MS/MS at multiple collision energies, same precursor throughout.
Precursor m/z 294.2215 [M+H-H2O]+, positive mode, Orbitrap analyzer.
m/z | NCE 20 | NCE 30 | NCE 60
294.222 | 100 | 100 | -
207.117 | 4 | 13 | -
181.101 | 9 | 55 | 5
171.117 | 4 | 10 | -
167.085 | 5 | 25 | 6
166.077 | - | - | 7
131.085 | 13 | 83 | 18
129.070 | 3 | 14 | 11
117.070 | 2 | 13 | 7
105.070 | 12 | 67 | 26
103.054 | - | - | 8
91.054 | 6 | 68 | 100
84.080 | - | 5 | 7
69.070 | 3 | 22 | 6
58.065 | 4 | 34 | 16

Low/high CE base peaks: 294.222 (C21H28N+) / 91.054 (C7H7+).
{"fragments": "207.117 C16H15+; 181.101 C14H13+; 171.117 C13H15+; 131.085 C10H11+; 129.070 C10H9+; 117.070 C9H9+; 105.070 C8H9+; 91.054 C7H7+", "formula": "C21H29NO", "smiles": "CN(C)CCCC(C)(O)C(Cc1ccccc1)c1ccccc1"}
